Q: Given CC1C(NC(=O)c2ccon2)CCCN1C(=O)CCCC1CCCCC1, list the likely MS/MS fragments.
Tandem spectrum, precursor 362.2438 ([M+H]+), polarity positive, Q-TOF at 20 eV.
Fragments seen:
- 98.0966	6 C6H12N+
- 135.1170	5 C10H15+
- 210.1242	100 C10H16N3O2+
- 250.2165	3 C16H28NO+
- 362.2444	81 C20H32N3O3+
